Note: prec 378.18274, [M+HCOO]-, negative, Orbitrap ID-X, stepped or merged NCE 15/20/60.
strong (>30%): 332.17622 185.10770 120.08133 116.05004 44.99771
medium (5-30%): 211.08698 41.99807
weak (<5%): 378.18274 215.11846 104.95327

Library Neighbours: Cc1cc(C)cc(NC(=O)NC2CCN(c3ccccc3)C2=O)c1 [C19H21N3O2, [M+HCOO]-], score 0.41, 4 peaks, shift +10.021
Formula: C21H23N3O
Groups: nitrile; urea; benzene ring; pyrrolidine
Smiles: CCc1ccc(NC(=O)N2CCCC2C(C#N)c2ccccc2)cc1
